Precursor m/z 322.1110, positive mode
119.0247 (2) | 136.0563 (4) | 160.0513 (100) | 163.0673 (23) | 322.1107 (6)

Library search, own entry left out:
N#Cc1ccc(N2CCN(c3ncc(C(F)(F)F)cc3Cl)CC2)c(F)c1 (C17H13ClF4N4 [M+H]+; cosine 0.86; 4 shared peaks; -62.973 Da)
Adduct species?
[M+H]+
What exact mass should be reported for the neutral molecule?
321.1026
Which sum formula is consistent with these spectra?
C17H12FN5O
Proposed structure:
O=C(Nc1ccc2nccn2c1)c1ccn(-c2ccc(F)cc2)n1
Instrument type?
Bruker timsTOF Pro 2
Energy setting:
40 eV
